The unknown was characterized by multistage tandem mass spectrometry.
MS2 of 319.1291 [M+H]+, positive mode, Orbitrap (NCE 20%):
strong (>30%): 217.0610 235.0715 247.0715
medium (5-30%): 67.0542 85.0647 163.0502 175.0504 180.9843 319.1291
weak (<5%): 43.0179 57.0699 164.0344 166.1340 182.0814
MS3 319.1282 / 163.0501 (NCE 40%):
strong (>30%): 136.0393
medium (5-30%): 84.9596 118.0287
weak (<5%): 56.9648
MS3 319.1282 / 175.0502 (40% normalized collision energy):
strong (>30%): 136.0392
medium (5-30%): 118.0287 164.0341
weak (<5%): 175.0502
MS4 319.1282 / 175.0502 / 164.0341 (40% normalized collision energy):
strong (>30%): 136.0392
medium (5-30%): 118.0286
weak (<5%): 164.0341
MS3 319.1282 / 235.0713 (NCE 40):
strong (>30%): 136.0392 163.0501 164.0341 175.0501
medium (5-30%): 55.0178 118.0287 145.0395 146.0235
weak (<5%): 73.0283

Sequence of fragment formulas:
C16H19N2O5+, minus C8H12O3 gives C8H7N2O2+
C16H19N2O5+, minus C7H12O3 gives C9H7N2O2+
C16H19N2O5+, minus C5H8O gives C11H11N2O4+
- Molecular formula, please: C16H18N2O5
- Proposed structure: O=C(O)CCN(C(=O)c1nccc2occc12)C1CCOCC1
